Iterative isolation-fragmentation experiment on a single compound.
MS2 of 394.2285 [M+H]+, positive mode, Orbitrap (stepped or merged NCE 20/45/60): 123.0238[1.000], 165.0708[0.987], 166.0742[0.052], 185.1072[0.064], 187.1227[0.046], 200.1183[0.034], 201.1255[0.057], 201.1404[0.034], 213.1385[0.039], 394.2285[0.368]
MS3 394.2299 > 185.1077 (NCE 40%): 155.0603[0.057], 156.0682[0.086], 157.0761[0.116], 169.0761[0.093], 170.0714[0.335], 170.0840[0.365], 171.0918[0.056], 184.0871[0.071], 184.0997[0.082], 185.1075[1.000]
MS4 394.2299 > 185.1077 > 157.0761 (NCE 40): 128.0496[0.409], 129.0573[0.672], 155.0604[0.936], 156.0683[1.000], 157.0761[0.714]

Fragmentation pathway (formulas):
C24H29FN3O+ -(C12H16FNO)-> C12H13N2+ -(C2H4)-> C10H9N2+
Formula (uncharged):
C24H28FN3O
Chemotaxonomic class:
Organic oxygen compounds > Organooxygen compounds > Carbonyl compounds
Exam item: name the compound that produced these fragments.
lumateperone
Canonical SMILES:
CN1CCN2c3c(cccc31)C1CN(CCCC(=O)c3ccc(F)cc3)CCC12
